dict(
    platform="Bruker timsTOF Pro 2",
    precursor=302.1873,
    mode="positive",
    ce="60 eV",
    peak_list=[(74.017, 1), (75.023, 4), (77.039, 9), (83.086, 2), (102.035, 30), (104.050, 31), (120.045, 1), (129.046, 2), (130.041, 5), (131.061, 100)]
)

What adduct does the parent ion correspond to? [M+H]+. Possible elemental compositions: C9H25ClFN7O (+2.4 ppm), C17H23N3O2 (+3.3 ppm), C11H25F2N3O4 (-4.3 ppm), C12H23F4N3O (+7.6 ppm), C14H27N3O2S (-7.9 ppm); 16 CHNOPSFCl formulas within 10 ppm. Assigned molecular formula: C17H23N3O2. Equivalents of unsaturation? 8. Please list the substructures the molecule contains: amide, alcohol, aniline nitrogen, nitrile, benzene ring. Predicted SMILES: CC1CCC(N(CCO)C(=O)CNc2ccc(C#N)cc2)C1.
